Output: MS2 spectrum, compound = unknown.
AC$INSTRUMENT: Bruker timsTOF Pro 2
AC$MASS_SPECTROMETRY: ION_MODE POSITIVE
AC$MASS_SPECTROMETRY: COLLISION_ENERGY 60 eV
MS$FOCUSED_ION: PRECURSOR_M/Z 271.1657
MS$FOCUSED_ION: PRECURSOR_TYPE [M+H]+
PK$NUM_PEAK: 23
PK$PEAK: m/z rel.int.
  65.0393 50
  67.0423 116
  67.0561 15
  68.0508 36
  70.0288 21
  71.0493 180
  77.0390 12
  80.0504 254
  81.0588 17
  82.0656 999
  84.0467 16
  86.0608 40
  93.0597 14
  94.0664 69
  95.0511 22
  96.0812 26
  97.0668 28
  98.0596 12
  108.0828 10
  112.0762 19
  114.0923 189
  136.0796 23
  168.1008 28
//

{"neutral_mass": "270.1580", "precursor_ion": "C13H23N2O4+", "fragments": "114.0923 C6H12NO+, 82.0656 C5H8N+, 80.0504 C5H6N+, 71.0493 C4H7O+, 67.0423 C4H5N+", "formula": "C13H22N2O4", "rdbe": "4", "groups": "amide, methoxy, pyrrolidine", "smiles": "COCC1CC(OC)CN1C(=O)C1CN(C(C)=O)C1"}
